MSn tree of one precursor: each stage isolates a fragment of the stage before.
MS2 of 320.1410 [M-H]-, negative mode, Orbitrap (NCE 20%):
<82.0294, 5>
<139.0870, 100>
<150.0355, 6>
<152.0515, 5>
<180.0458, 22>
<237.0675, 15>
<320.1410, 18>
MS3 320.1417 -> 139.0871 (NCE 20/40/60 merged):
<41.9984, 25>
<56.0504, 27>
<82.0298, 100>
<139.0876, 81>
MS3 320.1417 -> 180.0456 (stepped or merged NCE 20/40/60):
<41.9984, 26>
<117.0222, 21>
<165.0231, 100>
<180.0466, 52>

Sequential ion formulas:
C16H19FN3O3- -(C9H8FNO2)-> C7H11N2O-
FORMULA: C16H20FN3O3
SMILES: COc1cc(F)cc(CNC(=O)N2CCN(C3CC3)C(=O)C2)c1
